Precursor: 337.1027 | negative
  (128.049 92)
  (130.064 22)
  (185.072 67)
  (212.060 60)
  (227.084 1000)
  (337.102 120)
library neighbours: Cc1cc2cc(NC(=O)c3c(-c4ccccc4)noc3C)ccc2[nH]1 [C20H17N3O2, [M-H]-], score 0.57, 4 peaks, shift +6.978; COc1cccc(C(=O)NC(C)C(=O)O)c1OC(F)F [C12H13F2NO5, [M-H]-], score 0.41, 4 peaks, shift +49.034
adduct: [M-H]-
candidate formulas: C19H18N2O2S (+3.2 ppm), C11H23ClN6S2 (-4.3 ppm), C13H21Cl2FN4O (+6.9 ppm), C13H23O8P (-9.1 ppm), C19H15FN2O3 (+9.8 ppm); 79 CHNOPSFCl formulas within 10 ppm
formula: C19H18N2O2S
fragments: 128.049 C9H6N-
name: N-({4-methyl-4H,6H,7H-thieno[3,2-c]pyran-4-yl}methyl)quinoline-3-carboxamide
smiles: CC1(CNC(=O)c2cnc3ccccc3c2)OCCc2sccc21
instrument: Bruker timsTOF Pro 2
collision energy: 20 eV
ccs: 184.9
